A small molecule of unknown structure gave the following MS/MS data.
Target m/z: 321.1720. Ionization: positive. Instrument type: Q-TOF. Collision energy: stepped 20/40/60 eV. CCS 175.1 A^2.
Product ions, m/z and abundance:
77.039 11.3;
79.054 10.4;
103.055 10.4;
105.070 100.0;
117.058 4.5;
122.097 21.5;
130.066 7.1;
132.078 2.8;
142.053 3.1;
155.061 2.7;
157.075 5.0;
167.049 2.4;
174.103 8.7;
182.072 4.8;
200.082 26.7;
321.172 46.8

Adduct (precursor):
[M+H]+
Which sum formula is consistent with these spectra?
C19H20N4O
Structure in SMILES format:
N(CCc1ccccc1)C(=O)Nc1nn(C)cc1-c1ccccc1
